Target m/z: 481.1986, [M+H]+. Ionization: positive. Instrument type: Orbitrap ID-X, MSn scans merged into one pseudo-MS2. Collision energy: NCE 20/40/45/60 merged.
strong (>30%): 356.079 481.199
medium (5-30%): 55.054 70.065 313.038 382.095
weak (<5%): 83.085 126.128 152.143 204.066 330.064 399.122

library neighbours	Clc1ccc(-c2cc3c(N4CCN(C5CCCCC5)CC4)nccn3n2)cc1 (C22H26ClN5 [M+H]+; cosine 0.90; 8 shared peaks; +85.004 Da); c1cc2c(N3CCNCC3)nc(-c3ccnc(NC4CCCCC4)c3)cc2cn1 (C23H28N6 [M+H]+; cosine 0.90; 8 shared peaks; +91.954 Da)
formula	C26H29ClN4O3
fragments	356.079 C18H15ClN3O3+; 313.038 C16H10ClN2O3+; 70.065 C4H8N+
smiles	COC(=O)c1ccc2c(=O)n(-c3ccc(Cl)cc3)c(N3CCN(C4CCCCC4)CC3)nc2c1
